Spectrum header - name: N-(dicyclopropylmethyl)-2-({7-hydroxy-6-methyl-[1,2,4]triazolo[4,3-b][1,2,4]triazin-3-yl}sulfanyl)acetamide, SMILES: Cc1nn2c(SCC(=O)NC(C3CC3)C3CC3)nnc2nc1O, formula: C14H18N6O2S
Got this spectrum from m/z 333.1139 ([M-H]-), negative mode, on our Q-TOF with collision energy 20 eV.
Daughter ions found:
peak_list = {333.114: 66, 292.088: 100, 222.009: 3, 181.006: 27, 180.983: 13, 150.042: 23, 139.979: 2}
